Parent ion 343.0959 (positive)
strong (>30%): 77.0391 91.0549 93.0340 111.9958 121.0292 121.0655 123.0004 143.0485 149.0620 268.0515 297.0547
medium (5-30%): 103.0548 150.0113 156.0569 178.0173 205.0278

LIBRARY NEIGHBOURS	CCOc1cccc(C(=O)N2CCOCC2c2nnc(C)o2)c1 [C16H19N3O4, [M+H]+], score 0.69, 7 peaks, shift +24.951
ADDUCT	[M+H]+
FORMULA	C17H15ClN4O2
FRAGMENTS	121.0655 C8H9O+; 111.9958 C5H3ClN+; 77.0391 C6H5+
GROUPS	amide; benzene ring; pyridine; pyrazole; aryl chloride
SMILES	CCOc1cccc(C(=O)Nc2ccn(-c3ncccc3Cl)n2)c1
NAME	N-[1-(3-chloropyridin-2-yl)-1H-pyrazol-3-yl]-3-ethoxybenzamide
INSTRUMENT	Bruker timsTOF Pro 2
COLLISION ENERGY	60 eV
CCS	182.6
